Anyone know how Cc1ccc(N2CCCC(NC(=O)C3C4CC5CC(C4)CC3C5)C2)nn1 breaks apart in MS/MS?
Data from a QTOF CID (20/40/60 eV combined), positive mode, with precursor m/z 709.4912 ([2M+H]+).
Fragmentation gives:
355.248 100 C21H31N4O+
86.096 20 C5H12N+
